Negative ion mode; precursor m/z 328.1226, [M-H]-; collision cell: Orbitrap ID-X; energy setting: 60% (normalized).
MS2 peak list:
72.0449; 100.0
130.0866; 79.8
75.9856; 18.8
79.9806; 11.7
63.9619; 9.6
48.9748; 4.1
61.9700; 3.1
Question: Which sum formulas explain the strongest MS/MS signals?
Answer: 79.9806 H2NO2S-, 75.9856 CH2NOS-, 72.0449 C3H6NO-
Question: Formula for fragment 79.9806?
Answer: H2NO2S-
Question: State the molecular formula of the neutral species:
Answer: C15H23NO5S
Question: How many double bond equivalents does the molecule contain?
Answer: 5
Question: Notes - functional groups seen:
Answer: alcohol; methoxy; sulfonamide; benzene ring
Question: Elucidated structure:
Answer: COc1ccc(CCS(=O)(=O)NCC2(O)CCOCC2)cc1
